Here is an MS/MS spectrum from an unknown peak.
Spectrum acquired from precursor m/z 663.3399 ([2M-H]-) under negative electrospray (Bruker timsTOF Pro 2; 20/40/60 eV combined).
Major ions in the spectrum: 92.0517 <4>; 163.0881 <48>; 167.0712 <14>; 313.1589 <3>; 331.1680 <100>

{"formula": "C18H24N2O4", "smiles": "c1cc(C(=O)NCC)ccc1NC(=O)CC1(C(=O)O)CCCCC1"}
